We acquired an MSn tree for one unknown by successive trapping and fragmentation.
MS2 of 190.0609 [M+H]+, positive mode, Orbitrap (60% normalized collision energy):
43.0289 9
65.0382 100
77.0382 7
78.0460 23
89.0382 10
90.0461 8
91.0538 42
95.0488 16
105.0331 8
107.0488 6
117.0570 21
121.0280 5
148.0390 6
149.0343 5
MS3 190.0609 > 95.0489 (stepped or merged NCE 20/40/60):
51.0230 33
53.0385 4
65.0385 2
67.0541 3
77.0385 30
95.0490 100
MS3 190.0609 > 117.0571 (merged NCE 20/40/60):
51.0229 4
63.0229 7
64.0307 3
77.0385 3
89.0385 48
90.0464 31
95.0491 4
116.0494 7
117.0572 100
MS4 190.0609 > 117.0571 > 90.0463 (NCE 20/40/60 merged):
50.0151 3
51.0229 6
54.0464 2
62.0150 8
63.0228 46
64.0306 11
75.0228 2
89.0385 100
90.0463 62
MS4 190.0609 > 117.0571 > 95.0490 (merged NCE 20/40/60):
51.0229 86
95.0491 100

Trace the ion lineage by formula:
C9H8N3O2+ -(C3HN3O)-> C6H7O+
- Neutral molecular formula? C9H7N3O2
- Can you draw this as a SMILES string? O=C(O)c1ccc(-n2ccnn2)cc1
